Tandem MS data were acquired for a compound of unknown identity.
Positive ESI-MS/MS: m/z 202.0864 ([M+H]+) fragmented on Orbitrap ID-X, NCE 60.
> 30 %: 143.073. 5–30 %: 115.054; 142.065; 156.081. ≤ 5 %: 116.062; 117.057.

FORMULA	C12H11NO2
SMILES	c1c(CCC(=O)O)cnc2ccccc12
NAME	3-(QUINOLIN-3-YL)PROPANOIC ACID
